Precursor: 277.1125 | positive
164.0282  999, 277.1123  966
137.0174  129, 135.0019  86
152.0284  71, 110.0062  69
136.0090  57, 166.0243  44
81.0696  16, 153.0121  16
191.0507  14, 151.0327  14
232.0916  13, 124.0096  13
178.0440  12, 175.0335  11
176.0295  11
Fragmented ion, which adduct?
[M+H]+
Candidate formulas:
C8H19F2N2O4P (+0.6 ppm), C14H22Cl2O (+1.6 ppm), C13H16N4OS (+2.7 ppm), C12H18ClFN2O2 (+4.1 ppm), C15H14F2N2O (-8.0 ppm); 25 CHNOPSFCl formulas within 10 ppm
From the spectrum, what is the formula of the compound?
C13H16N4OS
Identify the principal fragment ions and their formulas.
164.0282 C7H6N3S+; 152.0284 C6H6N3S+; 137.0174 C6H5N2S+; 136.0090 C6H4N2S+; 135.0019 C6H3N2S+
What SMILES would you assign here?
CC1CCC(C(N)=O)CN1c1ncnc2ccsc12
Instrument:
Bruker timsTOF Pro 2
Energy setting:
stepped 20/40/60 eV
CCS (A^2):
161.4
